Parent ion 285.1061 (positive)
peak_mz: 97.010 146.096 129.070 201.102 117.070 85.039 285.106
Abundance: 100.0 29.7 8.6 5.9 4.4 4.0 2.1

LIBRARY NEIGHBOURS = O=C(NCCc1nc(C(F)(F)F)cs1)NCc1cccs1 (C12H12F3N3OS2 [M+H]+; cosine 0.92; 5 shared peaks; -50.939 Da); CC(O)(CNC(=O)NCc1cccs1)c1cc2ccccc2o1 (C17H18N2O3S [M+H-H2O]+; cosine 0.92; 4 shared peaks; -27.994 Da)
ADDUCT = [M+H-H2O]+
FORMULA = C16H18N2O2S
SMILES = O=C(NCc1cccs1)NCC1(O)CCc2ccccc21
INSTRUMENT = Orbitrap ID-X
COLLISION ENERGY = 20% (normalized)
